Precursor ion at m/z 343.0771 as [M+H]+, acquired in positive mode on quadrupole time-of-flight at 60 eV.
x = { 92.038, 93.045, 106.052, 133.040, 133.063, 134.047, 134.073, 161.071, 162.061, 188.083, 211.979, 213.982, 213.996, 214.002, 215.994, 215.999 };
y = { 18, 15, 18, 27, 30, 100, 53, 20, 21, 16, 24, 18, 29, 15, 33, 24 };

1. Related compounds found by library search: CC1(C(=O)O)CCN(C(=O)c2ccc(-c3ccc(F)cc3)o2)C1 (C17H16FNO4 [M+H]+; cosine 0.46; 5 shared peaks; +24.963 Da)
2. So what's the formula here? C13H19BrN4O2
3. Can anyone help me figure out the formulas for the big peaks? 213.996 C7H9BrN3+; 188.083 C10H10N3O+; 161.071 C9H9N2O+
4. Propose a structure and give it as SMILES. CN(C)CC(=O)Nc1cnc(N2CCOCC2)c(Br)c1
5. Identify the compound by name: N-[5-bromo-6-(morpholin-4-yl)pyridin-3-yl]-2-(dimethylamino)acetamide
